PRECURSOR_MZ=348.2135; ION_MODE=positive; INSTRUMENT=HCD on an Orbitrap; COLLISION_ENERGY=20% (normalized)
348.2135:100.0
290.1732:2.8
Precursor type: [M+H]+
Neutral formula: C16H25N7O2
Give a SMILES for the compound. COCCn1c(-c2ccnn2C)nnc1N1CCN2CCOCC2C1
